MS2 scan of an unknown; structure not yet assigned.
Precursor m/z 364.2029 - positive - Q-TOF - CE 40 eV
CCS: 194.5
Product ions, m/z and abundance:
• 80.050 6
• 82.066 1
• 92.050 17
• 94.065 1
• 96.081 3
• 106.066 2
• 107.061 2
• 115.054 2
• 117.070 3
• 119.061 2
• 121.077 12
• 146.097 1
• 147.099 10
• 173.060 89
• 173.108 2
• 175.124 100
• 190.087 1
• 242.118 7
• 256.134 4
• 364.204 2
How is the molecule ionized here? [M+H]+. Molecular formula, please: C22H25N3O2. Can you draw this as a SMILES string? c1(C)c(C(=O)NC2CCN(Cc3ccncc3)CC2)oc2c(C)cccc12.
